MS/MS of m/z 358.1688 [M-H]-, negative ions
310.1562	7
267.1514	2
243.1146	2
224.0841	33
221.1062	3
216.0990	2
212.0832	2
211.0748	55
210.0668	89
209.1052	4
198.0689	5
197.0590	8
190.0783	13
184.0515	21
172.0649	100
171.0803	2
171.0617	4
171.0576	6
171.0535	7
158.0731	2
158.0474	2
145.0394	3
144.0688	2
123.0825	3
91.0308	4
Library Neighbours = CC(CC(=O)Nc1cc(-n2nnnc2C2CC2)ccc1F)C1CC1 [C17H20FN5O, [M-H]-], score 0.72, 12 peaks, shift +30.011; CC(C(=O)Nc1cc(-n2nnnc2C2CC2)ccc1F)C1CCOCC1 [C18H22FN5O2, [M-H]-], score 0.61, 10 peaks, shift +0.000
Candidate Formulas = C18H22FN5O2 (+0.9 ppm), C14H30FNO6S (-4.8 ppm), C18H31ClNO2P (-5.6 ppm), C11H27FN5O5P (+7.5 ppm), C18H27F2NO2S (+8.4 ppm); 51 CHNOPSFCl formulas within 10 ppm
Formula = C18H22FN5O2
Fragments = 211.0748 C14H11O2-
Name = N-[5-(5-cyclopropyl-1H-1,2,3,4-tetrazol-1-yl)-2-fluorophenyl]-3-(oxan-3-yl)propanamide
Smiles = O=C(CCC1CCCOC1)Nc1cc(-n2nnnc2C2CC2)ccc1F
Instrument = Bruker timsTOF Pro 2
Collision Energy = 40 eV
Ccs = 198.0
